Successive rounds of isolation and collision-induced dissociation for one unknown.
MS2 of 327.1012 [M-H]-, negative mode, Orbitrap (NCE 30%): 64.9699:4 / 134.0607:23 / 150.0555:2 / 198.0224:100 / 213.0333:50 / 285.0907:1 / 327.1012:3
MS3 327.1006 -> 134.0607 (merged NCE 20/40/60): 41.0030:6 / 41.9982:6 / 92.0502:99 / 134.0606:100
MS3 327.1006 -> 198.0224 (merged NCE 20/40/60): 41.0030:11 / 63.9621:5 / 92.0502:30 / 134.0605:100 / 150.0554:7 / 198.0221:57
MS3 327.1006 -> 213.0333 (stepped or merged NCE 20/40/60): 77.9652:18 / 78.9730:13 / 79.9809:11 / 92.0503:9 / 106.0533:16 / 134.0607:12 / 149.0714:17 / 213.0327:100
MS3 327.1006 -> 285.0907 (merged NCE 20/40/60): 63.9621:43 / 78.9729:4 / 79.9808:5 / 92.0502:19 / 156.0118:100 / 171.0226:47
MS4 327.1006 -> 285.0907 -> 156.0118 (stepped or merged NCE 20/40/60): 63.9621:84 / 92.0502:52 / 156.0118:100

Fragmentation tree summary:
C14H19N2O5S- -(C6H11NO4S)-> C8H8NO-
C14H19N2O5S- -(C6H11NO2)-> C8H8NO3S-
C14H19N2O5S- -(C6H10O2)-> C8H9N2O3S-
C14H19N2O5S- -(C2H2O)-> C12H17N2O4S- -(C6H11NO2)-> C6H6NO2S-
Composition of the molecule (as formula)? C14H20N2O5S. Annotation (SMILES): CC(=O)Nc1ccc(S(=O)(=O)NC(CC(C)C)C(=O)O)cc1. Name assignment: (S)-2-(4-acetamidophenylsulfonamido)-4-methylpentanoic acid.
